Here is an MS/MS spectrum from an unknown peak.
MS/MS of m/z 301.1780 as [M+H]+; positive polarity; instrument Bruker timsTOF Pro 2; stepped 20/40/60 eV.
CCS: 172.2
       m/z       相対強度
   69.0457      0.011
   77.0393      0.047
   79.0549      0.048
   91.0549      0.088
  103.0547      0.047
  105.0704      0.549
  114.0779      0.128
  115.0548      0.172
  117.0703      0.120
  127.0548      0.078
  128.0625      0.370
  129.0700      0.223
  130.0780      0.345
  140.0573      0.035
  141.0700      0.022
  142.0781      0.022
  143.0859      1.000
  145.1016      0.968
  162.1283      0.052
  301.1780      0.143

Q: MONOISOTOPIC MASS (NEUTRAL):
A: 300.1699
Q: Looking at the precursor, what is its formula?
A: C15H21N6O+
Q: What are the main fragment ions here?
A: 145.1016 C11H13+; 143.0859 C11H11+; 105.0704 C8H9+
Q: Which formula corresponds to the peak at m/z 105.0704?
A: C8H9+
Q: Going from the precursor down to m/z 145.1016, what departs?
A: C4H8N6O
Q: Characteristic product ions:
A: 91.0549 = benzyl/tropylium
Q: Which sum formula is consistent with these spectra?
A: C15H20N6O
Q: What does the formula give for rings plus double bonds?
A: 9
Q: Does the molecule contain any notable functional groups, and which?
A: urea, benzene ring
Q: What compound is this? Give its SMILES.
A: c1(C)ccc(CC2CN(C(=O)NCc3nnn(C)n3)C2)cc1
